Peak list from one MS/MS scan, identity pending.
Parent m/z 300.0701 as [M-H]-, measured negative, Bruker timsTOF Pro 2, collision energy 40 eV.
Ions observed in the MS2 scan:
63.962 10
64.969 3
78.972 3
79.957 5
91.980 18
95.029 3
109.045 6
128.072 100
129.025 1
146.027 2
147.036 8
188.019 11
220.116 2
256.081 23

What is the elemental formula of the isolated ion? C13H15FNO4S-. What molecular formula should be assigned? C13H16FNO4S. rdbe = 6. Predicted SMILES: O=C(O)C1CCCN(S(=O)(=O)Cc2cccc(F)c2)C1.
